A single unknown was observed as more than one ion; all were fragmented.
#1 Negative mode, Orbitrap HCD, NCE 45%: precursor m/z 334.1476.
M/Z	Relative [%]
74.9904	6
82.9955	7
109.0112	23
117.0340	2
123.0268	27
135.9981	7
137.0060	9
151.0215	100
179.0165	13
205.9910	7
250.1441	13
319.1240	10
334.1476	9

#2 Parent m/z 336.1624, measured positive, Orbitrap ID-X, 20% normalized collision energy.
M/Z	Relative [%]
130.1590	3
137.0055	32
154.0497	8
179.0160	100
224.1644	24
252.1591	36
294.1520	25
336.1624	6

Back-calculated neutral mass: 335.1549 from 334.1476 as [M-H]-, 335.1551 from 336.1624 as [M+H]+.
- What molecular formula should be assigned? C18H25NO3S
- Note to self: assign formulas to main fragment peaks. from the [M-H]- precursor, 250.1441 C14H20NO3-; 179.0165 C9H7O2S-; 151.0215 C8H7OS-; 123.0268 C7H7S-; 109.0112 C6H5S-
- Top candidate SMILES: CCCCC(CC)CN1C(=O)C(O)=C(C(C)=O)C1c1cccs1
